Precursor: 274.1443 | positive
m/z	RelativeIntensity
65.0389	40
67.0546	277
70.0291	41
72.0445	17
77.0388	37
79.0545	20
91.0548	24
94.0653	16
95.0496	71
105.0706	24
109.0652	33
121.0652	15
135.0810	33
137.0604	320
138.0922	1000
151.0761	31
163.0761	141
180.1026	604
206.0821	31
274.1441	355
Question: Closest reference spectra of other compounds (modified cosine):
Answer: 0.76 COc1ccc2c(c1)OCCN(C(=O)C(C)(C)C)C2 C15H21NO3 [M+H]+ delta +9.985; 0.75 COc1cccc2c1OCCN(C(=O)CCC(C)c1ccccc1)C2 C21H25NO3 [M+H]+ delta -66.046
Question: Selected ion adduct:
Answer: [M+H]+
Question: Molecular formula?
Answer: C16H19NO3
Question: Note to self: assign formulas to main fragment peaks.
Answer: 180.1026 C10H14NO2+; 163.0761 C10H11O2+; 138.0922 C8H12NO+; 137.0604 C8H9O2+; 67.0546 C5H7+
Question: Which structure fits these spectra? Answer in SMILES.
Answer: COc1ccc2c(c1)OCCN(C(=O)C1CC=CC1)C2
Question: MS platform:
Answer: Bruker timsTOF Pro 2
Question: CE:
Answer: 20/40/60 eV combined
Question: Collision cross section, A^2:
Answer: 160.9
